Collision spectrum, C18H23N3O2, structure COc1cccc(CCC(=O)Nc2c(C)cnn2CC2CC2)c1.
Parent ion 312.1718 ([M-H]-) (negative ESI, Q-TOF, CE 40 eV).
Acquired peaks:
312.172 26 <C18H22N3O2-> / 150.103 26 <C8H12N3-> / 146.035 2 / 122.038 21 <C5H4N3O-> / 120.058 2 <C6H6N3-> / 119.050 22 <C8H7O-> / 108.057 6 <C5H6N3-> / 96.057 100 <C4H6N3-> / 95.049 8 <C6H7O-> / 94.041 2 <C4H4N3-> / 79.030 6 <C4H3N2->
Ion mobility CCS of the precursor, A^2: 176.9
